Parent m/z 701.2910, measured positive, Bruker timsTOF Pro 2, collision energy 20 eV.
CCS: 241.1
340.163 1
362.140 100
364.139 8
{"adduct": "[2M+Na]+", "neutral_mass": "339.1504", "formula": "C17H25NO4S", "fragments": "362.140 C17H25NNaO4S+"}
